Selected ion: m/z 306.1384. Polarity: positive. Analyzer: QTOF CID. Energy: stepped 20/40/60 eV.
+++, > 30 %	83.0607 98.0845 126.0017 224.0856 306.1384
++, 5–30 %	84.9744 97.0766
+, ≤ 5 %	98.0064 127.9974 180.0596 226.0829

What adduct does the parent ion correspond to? [M+H]+
Formulas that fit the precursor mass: C14H19N5OS (+0.3 ppm), C11H17F6N3 (-5.1 ppm), C13H24ClN3OS (-5.7 ppm), C14H16FN5O2 (+7.6 ppm); 27 CHNOPSFCl formulas within 10 ppm
Deduce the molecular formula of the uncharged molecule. C14H19N5OS
Groups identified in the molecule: amide, tertiary amine, piperazine, imidazole
Candidate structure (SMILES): Cc1nscc1C(=O)N1CCN(C)C(c2nccn2C)C1
